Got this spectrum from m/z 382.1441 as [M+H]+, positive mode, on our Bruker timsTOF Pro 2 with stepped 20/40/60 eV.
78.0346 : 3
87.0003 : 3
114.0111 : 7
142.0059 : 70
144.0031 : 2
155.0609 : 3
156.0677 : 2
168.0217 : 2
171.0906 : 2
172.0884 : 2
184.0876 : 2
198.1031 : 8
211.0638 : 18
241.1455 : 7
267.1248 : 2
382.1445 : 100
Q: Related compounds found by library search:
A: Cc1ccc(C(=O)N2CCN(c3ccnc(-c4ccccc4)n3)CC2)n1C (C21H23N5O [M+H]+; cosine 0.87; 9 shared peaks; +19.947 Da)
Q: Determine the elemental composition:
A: C20H20ClN5O
Q: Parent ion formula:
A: C20H21ClN5O+
Q: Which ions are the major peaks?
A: 241.1455 C14H17N4+, 211.0638 C10H12ClN2O+, 198.1031 C12H12N3+, 142.0059 C6H5ClNO+, 114.0111 C5H5ClN+
Q: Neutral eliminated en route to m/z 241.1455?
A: C6H4ClNO
Q: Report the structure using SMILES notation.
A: Cn1cc(Cl)cc1C(=O)N1CCN(c2ccnc(-c3ccccc3)n2)CC1
